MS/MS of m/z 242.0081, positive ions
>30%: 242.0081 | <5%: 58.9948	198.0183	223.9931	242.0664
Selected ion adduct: [M+H]+. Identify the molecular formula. C10H5F2NO2S. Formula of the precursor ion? C10H6F2NO2S+. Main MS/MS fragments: 198.0183 C9H6F2NS+. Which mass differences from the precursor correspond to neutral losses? CO2 (carbon dioxide) to 198.0183. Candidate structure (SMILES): O=C(O)c1cnc(-c2ccc(F)c(F)c2)s1. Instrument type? Orbitrap ID-X. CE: 20% (normalized).
